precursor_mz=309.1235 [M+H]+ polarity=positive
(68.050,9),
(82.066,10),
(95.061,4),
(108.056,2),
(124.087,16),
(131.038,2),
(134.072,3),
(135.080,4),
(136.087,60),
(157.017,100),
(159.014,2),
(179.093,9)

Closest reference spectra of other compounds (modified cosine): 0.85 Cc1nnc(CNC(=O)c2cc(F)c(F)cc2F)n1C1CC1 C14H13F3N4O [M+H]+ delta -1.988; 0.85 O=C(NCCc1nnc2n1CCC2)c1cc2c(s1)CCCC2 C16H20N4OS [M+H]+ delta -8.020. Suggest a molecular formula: C13H17ClN6O. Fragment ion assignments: 179.093 C8H11N4O+, 157.017 C6H6ClN2O+, 136.087 C7H10N3+, 124.087 C6H10N3+, 95.061 C5H7N2+. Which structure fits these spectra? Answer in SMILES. Cc1c(Cl)c(C(=O)NCc2nnc(C3CC3)n2C)nn1C. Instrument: Bruker timsTOF Pro 2. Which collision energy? 40 eV. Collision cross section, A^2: 175.9.
